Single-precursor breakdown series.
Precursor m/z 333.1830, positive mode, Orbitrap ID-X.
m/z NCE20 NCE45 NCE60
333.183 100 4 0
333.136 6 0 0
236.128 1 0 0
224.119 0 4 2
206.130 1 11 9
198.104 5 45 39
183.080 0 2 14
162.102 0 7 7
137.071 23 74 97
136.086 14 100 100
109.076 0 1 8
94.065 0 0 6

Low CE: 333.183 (C16H22FN6O+) most intense. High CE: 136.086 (C7H10N3+) most intense.
Question: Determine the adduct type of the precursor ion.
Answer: [M+H]+
Question: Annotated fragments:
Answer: 198.104 C9H13FN3O+, 137.071 C7H9N2O+, 136.086 C7H10N3+
Question: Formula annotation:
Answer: C16H21FN6O
Question: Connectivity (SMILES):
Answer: Cc1ccnc(N2CCN(c3nc(C(C)C)c(F)c(=O)[nH]3)CC2)n1
